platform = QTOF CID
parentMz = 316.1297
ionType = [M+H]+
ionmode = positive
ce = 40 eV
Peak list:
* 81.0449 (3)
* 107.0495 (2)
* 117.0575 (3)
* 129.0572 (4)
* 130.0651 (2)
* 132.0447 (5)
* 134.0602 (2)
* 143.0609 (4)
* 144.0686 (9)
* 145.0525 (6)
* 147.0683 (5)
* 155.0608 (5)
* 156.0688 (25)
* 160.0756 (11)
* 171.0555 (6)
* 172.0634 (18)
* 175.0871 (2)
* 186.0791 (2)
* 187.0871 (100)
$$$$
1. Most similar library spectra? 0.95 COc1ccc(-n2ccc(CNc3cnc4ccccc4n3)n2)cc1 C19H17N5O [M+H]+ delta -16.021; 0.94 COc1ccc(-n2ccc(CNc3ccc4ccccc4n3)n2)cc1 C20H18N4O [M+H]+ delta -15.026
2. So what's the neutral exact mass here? 315.1219
3. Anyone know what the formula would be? C16H17N3O4
4. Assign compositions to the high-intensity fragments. 187.0871 C11H11N2O+, 172.0634 C10H8N2O+, 171.0555 C10H7N2O+, 156.0688 C10H8N2+, 144.0686 C9H8N2+
5. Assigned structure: COc1ccc(-n2ccc(CNC(=O)C3CC3C(=O)O)n2)cc1
